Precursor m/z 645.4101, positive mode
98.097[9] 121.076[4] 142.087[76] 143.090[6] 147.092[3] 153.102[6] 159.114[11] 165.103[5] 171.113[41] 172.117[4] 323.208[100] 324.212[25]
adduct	[2M+H]+
formula	C16H26N4O3
smiles	CC(O)C1CCCN1C(=O)NCC1CCCOC1c1cn[nH]c1
instrument	Bruker timsTOF Pro 2
collision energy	stepped 20/40/60 eV
ccs	259.7
